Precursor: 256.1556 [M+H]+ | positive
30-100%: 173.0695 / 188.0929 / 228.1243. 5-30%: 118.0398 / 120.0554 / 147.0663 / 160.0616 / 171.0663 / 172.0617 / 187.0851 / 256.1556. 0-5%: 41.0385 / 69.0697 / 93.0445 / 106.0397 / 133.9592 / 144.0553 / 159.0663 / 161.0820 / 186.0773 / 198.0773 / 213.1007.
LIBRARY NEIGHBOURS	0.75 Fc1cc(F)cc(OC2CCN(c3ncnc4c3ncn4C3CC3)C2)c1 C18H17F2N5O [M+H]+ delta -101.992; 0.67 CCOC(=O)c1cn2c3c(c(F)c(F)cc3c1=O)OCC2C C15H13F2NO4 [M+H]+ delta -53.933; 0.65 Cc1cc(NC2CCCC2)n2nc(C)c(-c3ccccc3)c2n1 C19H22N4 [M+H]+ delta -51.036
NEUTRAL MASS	255.1484
CANDIDATE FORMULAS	C14H17N5 (-0.3 ppm), C10H22FNO5 (+0.5 ppm), C11H18FN5O (-4.8 ppm), C13H21NO4 (+5.0 ppm)
FORMULA	C14H17N5
NEUTRAL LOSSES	C2H4 (ethylene) to 228.1243
RDBE	9
GROUPS	nitrile, pyridine, pyrazole
SMILES	C1(CNc2nc3c(cc2C#N)c(C)nn3C)CCC1
INSTRUMENT	Orbitrap ID-X
COLLISION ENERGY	NCE 45%
